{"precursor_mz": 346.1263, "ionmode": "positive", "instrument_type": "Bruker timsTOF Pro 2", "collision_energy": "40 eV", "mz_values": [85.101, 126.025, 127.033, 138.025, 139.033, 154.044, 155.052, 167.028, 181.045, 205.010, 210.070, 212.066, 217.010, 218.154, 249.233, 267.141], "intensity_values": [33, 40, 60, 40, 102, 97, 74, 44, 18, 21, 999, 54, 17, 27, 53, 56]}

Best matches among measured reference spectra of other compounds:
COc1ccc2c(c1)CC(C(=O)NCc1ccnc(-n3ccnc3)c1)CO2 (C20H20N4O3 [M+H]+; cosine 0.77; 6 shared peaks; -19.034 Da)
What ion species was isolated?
[M+H]+
neutral_monoisotopic_mass:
345.1181
Neutral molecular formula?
C14H23N3O3S2
Major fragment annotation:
210.070 C9H12N3OS+, 154.044 C6H8N3S+, 139.033 C6H7N2S+
Structural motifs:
amide; sulfonamide; thiazole
Inferred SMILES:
CC(C(=O)N1CCc2nc(NS(C)(=O)=O)sc2C1)C(C)(C)C
